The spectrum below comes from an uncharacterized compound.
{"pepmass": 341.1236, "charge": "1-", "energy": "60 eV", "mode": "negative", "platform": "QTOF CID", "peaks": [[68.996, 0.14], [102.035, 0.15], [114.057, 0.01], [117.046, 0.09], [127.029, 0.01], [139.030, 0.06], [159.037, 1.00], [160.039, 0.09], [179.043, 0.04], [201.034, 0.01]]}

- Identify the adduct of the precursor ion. [M-H]-
- Based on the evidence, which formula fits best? C15H17F3N4O2
- Assigned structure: CC(C)(CO)NC(=O)Nc1cnn(-c2ccccc2)c1C(F)(F)F
